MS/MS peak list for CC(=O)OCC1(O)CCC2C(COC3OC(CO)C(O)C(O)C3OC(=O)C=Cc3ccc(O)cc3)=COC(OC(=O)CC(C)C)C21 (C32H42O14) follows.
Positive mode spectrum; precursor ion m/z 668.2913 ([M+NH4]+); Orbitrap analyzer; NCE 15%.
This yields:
ABUNDANT, > 30 %: 351.107
LESS ABUNDANT, 5–30 %: 369.118 / 181.086 / 163.075 / 147.045
LOW ABUNDANCE, ≤ 5 %: 333.097 / 231.066 / 223.097 / 198.113 / 180.102
